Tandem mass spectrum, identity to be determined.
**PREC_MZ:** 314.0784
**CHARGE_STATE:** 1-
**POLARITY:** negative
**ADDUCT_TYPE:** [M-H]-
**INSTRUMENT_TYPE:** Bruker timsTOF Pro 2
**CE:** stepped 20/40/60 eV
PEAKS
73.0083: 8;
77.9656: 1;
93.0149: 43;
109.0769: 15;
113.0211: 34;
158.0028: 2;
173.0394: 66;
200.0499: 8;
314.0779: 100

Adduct [M-H]- -> M = 314.0784 + 1.0073 = 315.0857 Da
10 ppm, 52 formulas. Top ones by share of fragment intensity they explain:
C13H15F2N3O2S +1.2 ppm, 100%
C8H10F5N7O -3.2 ppm, 99%
C13H10FN7O2 -7.4 ppm, 99%
C13H12F3N3O3 +8.3 ppm, 99%
Same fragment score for C13H15F2N3O2S and C8H10F5N7O; reported formula C13H15F2N3O2S (error +1.2 ppm, RDBE 7).
Taking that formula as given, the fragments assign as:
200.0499 C7H10N3O2S-, loss of C6H4F2
173.0394 C6H9N2O2S-, loss of C7H5F2N
113.0211 C6H3F2-, loss of C7H11N3O2S
109.0769 C6H9N2-, loss of C7H5F2NO2S
93.0149 C6H2F-, loss of C7H12FN3O2S
73.0083 C6H-, loss of C7H13F2N3O2S
Which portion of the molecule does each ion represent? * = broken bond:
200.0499 *CNS(=O)(=O)c1cn(C(C)C)cn1
173.0394 *S(=O)(=O)c1cn(C(C)C)cn1
113.0211 *c1cc(F)ccc1F
109.0769 *c1cn(C(C)C)cn1
So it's CC(C)n1cnc(S(=O)(=O)NCc2cc(F)ccc2F)c1, which fits C13H15F2N3O2S.
